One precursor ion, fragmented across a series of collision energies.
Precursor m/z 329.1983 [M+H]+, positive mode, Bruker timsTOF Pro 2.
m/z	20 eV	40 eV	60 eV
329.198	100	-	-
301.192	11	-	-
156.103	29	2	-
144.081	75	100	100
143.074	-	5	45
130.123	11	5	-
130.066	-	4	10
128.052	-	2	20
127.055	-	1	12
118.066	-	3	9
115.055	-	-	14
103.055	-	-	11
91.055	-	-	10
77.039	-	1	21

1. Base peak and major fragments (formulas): 156.103 C8H14NO2+; 130.123 C7H16NO+; 77.039 C6H5+
2. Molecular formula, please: C18H24N4O2
3. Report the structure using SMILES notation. Cc1c(CC(=O)N2CCOC(C(C)C)C2)nnn1-c1ccccc1
4. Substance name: 2-(5-methyl-1-phenyl-1H-1,2,3-triazol-4-yl)-1-[2-(propan-2-yl)morpholin-4-yl]ethan-1-one
